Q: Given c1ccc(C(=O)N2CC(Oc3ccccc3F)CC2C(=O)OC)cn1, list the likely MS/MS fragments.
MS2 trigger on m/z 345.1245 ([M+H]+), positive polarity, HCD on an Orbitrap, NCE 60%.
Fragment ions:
HIGH, 30-100%: 78.0334 [C5H4N+]; 106.0283 [C6H4NO+]; 108.0439 [C6H6NO+]; 128.0702 [C6H10NO2+]; 193.0607 [C9H9N2O3+]
MID, 5-30%: 68.0490 [C4H6N+]; 79.0412 [C5H5N+]; 133.0393 [C7H5N2O+]
